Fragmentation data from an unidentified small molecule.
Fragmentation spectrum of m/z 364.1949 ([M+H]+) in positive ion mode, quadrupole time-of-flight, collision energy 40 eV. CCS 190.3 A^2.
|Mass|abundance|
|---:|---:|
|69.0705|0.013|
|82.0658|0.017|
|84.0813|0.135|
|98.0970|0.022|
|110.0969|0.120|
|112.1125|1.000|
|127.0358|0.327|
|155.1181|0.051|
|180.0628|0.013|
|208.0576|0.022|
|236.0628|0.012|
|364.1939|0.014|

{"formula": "C18H23F2N5O", "smiles": "CCN1CCC(NC(=O)c2nnn(Cc3ccc(F)cc3F)c2C)CC1"}
